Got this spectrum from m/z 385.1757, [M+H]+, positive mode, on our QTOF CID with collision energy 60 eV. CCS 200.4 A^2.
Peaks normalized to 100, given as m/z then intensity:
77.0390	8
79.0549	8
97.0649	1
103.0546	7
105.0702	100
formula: C21H24N2O5
smiles: COC1(CNC(=O)c2cccn(Cc3cccc(C)c3)c2=O)CC(C(=O)O)C1
